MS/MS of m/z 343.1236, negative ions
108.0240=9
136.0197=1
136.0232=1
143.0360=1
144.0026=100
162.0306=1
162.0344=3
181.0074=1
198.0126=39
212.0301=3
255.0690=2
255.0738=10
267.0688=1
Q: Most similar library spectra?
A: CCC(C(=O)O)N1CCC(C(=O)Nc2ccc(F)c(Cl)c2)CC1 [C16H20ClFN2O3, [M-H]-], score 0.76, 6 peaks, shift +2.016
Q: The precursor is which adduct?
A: [M-H]-
Q: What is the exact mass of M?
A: 344.1303
Q: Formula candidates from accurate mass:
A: C16H22ClFN2O3 (+1.7 ppm), C14H24ClF3N2S (+2.3 ppm), C10H17FN10OS (+5.0 ppm), C9H19ClF2N8O2 (+6.2 ppm), C17H17FN4O3 (+7.0 ppm); 69 CHNOPSFCl formulas within 10 ppm
Q: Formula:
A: C16H22ClFN2O3
Q: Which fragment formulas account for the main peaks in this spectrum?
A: 198.0126 C9H6ClFNO-; 144.0026 C6H4ClFN-; 108.0240 C6H3FN-
Q: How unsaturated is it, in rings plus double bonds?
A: 6
Q: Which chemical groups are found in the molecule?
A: amide, alcohol, methoxy, tertiary amine, benzene ring, piperidine, aryl fluoride
Q: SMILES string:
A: COCC(O)CN1CCC(C(=O)Nc2ccc(F)c(Cl)c2)CC1
Q: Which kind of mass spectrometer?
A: Bruker timsTOF Pro 2
Q: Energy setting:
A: 60 eV
Q: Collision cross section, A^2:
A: 187.6
